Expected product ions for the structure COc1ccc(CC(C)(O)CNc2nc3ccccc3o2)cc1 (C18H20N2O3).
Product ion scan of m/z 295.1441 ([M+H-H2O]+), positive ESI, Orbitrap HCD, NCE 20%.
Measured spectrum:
121.064 94
147.055 16
161.096 72
187.086 13
295.144 100
